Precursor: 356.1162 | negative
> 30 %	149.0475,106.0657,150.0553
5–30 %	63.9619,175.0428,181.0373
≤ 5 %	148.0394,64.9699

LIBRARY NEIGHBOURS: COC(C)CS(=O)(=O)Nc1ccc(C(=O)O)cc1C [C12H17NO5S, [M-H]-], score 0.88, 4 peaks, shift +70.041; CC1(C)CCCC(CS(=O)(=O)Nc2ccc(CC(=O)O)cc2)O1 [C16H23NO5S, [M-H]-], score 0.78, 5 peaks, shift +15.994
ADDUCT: [M-H]-
NEUTRAL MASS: 357.1246
FORMULA: C16H23NO6S
NAME: 4-[2-methoxy-2-(oxan-4-yl)ethanesulfonamido]-3-methylbenzoic acid
SMILES: COC(CS(=O)(=O)Nc1ccc(C(=O)O)cc1C)C1CCOCC1
INSTRUMENT: Orbitrap ID-X
COLLISION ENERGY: NCE 60%
